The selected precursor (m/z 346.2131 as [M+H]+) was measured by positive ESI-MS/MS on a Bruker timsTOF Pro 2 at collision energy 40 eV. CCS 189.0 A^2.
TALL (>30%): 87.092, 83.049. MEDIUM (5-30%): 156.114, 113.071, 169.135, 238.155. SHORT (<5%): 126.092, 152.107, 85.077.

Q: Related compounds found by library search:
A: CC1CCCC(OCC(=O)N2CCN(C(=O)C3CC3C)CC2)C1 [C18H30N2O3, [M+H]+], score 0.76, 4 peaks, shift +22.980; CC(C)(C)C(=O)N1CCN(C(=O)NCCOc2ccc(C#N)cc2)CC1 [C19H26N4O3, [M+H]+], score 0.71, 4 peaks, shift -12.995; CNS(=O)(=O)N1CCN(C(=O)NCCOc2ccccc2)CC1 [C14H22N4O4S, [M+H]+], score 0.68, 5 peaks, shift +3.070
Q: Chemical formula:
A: C19H27N3O3
Q: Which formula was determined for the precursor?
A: C19H28N3O3+
Q: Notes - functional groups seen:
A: amide; urea; benzene ring; piperazine
Q: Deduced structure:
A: Cc1ccc(OCCNC(=O)N2CCN(C(=O)C3CC3C)CC2)cc1
